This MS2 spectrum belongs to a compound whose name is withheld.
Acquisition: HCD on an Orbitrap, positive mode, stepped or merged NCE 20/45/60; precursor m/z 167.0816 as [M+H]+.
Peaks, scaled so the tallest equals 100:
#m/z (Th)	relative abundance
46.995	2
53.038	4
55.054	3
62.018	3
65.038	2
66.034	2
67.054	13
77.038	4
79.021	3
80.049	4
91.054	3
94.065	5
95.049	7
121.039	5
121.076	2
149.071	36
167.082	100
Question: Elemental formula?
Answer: C8H10N2O2
Question: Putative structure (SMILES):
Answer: O=C(O)c1n[nH]c2c1CCCC2
